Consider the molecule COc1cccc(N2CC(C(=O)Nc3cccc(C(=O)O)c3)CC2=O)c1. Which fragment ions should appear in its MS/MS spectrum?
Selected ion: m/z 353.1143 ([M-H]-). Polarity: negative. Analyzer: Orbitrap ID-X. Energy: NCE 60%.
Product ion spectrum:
- Abundant (>30%): 146.060 [C9H8NO-]
- Less abundant (5-30%): 92.050 [C6H6N-]	98.024 [C4H4NO2-]	174.055 [C10H8NO2-]
- Low abundance (<5%): 41.998 [CNO-]	128.050 [C9H6N-]	131.050 [C9H7O-]	144.045 [C9H6NO-]	157.029 [C10H5O2-]	176.071 [C10H10NO2-]	218.045 [C11H8NO4-]
